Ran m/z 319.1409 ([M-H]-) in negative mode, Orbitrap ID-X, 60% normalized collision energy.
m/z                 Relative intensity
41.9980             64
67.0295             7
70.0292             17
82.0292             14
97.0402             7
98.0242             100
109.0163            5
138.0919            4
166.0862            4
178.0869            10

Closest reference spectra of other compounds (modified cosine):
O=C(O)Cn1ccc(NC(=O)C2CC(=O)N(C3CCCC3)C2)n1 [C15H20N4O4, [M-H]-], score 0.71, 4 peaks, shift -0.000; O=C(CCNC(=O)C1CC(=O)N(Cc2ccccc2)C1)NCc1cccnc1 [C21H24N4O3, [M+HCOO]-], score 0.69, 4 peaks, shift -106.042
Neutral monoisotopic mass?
320.1485
Possible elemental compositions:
C15H28O3S2 (+0.6 ppm), C15H20N4O4 (-0.9 ppm), C12H24ClF3N2O2 (+1.0 ppm), C10H21ClN8O2 (+1.8 ppm), C10H20F4N4O3 (+3.2 ppm); 16 CHNOPSFCl formulas within 5 ppm
Which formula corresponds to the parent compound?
C15H20N4O4
Can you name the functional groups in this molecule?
carboxylic acid, amide, lactam, pyrazole
Assigned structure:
O=C(O)Cn1cc(NC(=O)C2CC(=O)N(C3CCCC3)C2)cn1
